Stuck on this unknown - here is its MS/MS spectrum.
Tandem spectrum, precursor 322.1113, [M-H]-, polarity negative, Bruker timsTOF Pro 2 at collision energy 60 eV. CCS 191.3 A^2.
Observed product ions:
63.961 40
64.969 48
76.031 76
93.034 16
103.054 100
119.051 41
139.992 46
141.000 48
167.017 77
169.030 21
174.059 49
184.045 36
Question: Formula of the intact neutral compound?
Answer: C16H21NO4S
Question: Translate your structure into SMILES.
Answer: C1CC(C)=C(C)CN1S(=O)(=O)c1ccc(CCC(=O)O)cc1
